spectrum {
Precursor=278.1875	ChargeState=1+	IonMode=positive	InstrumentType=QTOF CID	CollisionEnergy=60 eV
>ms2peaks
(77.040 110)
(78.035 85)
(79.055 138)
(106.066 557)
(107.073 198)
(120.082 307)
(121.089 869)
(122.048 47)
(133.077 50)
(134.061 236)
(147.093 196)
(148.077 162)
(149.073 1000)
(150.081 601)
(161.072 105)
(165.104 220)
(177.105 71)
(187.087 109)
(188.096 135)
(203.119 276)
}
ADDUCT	[M+H]+
FORMULA	C15H23N3O2
SMILES	CC(C)c1ccc(C(=O)NC(C(N)=O)C(C)(C)C)cn1
NAME	(2S)-3,3-dimethyl-2-{[6-(propan-2-yl)pyridin-3-yl]formamido}butanamide
